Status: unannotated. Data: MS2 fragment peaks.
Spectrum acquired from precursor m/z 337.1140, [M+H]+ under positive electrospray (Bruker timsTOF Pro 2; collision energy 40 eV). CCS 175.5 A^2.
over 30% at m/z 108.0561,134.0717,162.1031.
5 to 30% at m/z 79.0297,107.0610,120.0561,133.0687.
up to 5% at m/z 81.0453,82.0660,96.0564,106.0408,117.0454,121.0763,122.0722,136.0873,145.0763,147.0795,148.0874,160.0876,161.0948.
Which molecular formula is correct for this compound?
C15H17FN4O2S
Structure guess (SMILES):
O=S(=O)(NC1CCCN(c2cnccn2)C1)c1cccc(F)c1
